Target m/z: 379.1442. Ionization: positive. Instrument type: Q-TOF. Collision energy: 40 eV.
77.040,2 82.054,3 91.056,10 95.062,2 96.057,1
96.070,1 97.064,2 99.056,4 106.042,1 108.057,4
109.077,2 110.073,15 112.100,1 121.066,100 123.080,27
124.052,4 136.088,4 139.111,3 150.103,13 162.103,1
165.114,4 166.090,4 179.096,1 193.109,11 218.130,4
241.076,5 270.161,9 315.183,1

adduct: [M+H]+
formula: C17H22N4O4S
fragments: 193.109 C9H13N4O+; 150.103 C8H12N3+; 136.088 C7H10N3+; 123.080 C8H11O+; 121.066 C8H9O+; 110.073 C5H8N3+; 108.057 C5H6N3+; 91.056 C7H7+
smiles: COc1cccc(CS(=O)(=O)NC2CCCN(c3ccnn3C)C2=O)c1
